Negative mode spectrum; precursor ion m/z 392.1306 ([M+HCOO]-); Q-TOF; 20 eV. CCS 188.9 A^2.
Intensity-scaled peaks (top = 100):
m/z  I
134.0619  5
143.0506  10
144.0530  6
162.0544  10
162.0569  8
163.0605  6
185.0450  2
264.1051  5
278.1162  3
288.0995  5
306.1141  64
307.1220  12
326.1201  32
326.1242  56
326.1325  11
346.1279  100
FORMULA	C19H19F2NO3
SMILES	O=C(NCc1cccc(CO)c1)C1Cc2ccccc2OC1C(F)F
NAME	rac-(2R,3R)-2-(difluoromethyl)-N-{[3-(hydroxymethyl)phenyl]methyl}-3,4-dihydro-2H-1-benzopyran-3-carboxamide
